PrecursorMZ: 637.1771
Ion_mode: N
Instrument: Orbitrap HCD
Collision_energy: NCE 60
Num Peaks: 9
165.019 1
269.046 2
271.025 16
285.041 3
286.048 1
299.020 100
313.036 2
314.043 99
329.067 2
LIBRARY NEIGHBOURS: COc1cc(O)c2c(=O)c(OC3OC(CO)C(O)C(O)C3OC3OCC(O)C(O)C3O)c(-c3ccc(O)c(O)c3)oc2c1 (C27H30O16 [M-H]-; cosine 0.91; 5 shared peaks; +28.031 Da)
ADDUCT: [M-H]-
FORMULA: C29H34O16
CLASS: Phenylpropanoids and polyketides / Flavonoids
SMILES: COc1cc(O)c2c(=O)c(OC3OC(COC4OC(C)C(O)C(O)C4O)C(O)C(O)C3O)c(-c3ccc(OC)c(O)c3)oc2c1
NAME: Ombuoside
MAIN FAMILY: Cucurbitaceae
